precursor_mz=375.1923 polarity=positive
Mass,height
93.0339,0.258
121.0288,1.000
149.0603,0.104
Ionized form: [M+H]+
Which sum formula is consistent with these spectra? C20H26N2O5
MS2 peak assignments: 149.0603 C9H9O2+, 121.0288 C7H5O2+, 93.0339 C6H5O+
Precursor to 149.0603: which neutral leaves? C11H18N2O3
Inferred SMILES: CCOc1ccc(C(=O)N2CCC(NC(=O)C3(C(=O)O)CCC3)CC2)cc1
Name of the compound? 1-{[1-(4-ethoxybenzoyl)piperidin-4-yl]carbamoyl}cyclobutane-1-carboxylic acid
Instrument: Bruker timsTOF Pro 2
Collision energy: 60 eV
Collision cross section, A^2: 197.7
